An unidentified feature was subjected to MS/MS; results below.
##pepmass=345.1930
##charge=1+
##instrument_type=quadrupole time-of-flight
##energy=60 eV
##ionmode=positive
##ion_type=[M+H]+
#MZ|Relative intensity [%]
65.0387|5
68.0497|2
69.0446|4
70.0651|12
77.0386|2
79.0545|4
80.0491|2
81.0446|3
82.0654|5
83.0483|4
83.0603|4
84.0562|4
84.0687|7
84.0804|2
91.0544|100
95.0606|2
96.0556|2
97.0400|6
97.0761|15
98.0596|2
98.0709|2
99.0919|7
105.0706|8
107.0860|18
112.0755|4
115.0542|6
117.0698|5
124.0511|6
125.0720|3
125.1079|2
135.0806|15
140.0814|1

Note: [M+H]+ assumed; M = 345.1930 - 1.0073 = 344.1857 Da.
42 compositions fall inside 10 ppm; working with C18H24N4O3 (+2.6 ppm; RDBE 9).
Interpreting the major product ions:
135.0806 C9H11O+, loss of C9H14N4O2
107.0860 C8H11+, loss of C10H14N4O3
105.0706 C8H9+, loss of C10H16N4O3
97.0761 C5H9N2+, loss of C13H16N2O3
91.0544 C7H7+, loss of C11H18N4O3
84.0687 C4H8N2+, loss of C14H17N2O3
70.0651 C4H8N+, loss of C14H17N3O3
Substructure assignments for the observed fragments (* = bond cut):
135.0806 *C(C)Oc1ccc(C)cc1
97.0761 *CN1CCN(*)CC1
91.0544 *c1ccc(C)cc1
84.0687 *N1CCN(*)CC1
Output: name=1-{4-[(5-methyl-1,2,4-oxadiazol-3-yl)methyl]piperazin-1-yl}-2-(4-methylphenoxy)propan-1-one; formula=C18H24N4O3; smiles=O(c1ccc(C)cc1)C(C)C(=O)N1CCN(Cc2noc(C)n2)CC1
